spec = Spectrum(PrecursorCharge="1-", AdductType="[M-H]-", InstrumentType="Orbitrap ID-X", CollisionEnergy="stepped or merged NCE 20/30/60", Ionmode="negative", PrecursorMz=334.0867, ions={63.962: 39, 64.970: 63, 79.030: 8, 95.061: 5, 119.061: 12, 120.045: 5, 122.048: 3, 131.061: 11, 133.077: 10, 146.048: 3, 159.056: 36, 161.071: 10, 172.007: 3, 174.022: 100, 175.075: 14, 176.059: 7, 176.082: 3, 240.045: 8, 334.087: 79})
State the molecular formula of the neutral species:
C15H17N3O4S
Assigned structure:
Cc1ccc(CNS(=O)(=O)c2ccc(-c3n[nH]c(C)c3C)o2)o1
Q: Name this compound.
5-(3,4-DIMETHYL-1H-PYRAZOL-5-YL)-N-[(5-METHYLFURAN-2-YL)METHYL]FURAN-2-SULFONAMIDE
